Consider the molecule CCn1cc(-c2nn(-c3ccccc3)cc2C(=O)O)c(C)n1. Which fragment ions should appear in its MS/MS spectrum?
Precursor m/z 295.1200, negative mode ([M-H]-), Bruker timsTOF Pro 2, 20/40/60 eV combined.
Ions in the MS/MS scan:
abundant (30-100%): 223.0994 [C13H11N4-]. less abundant (5-30%): 106.0414 / 181.0644 / 210.1036 / 251.1303 [C15H15N4-]. low abundance (0-5%): 295.1207 [C16H15N4O2-].
Ion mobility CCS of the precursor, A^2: 179.1
